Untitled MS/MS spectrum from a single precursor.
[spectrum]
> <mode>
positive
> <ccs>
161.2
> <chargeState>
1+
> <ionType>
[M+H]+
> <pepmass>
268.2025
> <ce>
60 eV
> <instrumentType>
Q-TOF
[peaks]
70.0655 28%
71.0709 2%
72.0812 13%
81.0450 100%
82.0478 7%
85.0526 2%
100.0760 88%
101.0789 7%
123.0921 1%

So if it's [M+H]+, the molecule itself is 268.2025 - 1.0073 = 267.1952 Da.
5 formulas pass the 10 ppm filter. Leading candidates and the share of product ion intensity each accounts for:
C7H25N9S -0.5 ppm, 52%
C14H25N3O2 +2.0 ppm, 93%
C7H22FN9O +7.8 ppm, 53%
Assigned: C14H25N3O2; ppm error +2.0; rings + double bonds 4.
Product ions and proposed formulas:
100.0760 C5H10NO+, loss of C9H16N2O; methylene-morpholinium
81.0450 C4H5N2+, loss of C10H21NO2
72.0812 C4H10N+, loss of C10H16N2O2
70.0655 C4H8N+, loss of C10H18N2O2
Formula C14H25N3O2 - structure COCCC1COCCN1Cc1nccn1C(C)C.
